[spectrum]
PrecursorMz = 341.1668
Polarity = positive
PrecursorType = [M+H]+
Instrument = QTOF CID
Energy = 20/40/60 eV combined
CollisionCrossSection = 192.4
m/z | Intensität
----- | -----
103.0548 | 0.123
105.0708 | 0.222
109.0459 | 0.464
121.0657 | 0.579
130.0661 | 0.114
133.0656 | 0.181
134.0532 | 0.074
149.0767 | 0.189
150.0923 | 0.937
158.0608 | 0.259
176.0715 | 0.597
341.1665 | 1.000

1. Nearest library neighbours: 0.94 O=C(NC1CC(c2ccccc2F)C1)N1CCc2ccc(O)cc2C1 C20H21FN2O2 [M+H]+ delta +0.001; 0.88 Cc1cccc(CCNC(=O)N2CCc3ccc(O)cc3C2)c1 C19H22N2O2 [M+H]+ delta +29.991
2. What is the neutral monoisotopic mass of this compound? 340.1587
3. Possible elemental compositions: C21H25O2P (+0.9 ppm), C17H22F2N2O3 (-1.0 ppm), C20H21FN2O2 (+2.4 ppm), C10H22F2N8OS (-3.0 ppm), C16H30Cl2O3 (+6.8 ppm); 46 CHNOPSFCl formulas within 10 ppm
4. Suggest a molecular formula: C20H21FN2O2
5. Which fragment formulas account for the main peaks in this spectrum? 176.0715 C10H10NO2+; 149.0767 C10H10F+; 134.0532 C9H7F+; 109.0459 C7H6F+
6. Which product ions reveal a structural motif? 109.0459 = fluorobenzyl
7. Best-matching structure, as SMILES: O=C(NC1CC(c2cccc(F)c2)C1)N1CCc2ccc(O)cc2C1
